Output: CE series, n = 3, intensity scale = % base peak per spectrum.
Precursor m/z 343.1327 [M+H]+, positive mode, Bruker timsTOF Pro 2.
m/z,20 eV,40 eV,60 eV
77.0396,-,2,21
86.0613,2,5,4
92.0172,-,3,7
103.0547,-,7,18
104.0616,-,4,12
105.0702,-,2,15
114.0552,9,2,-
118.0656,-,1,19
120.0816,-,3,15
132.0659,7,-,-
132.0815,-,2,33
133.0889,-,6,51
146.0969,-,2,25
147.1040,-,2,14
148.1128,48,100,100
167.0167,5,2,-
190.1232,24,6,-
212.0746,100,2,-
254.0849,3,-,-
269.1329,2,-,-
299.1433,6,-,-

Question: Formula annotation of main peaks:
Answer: 212.0746 C10H14NO2S+, 190.1232 C12H16NO+, 132.0815 C9H10N+, 120.0816 C8H10N+, 118.0656 C8H8N+, 105.0702 C8H9+, 104.0616 C8H8+, 103.0547 C8H7+
Question: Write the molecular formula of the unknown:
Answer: C15H22N2O5S
Question: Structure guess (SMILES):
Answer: CC(NC(=O)C(C)(C)C(=O)O)c1ccc(S(=O)(=O)N(C)C)cc1
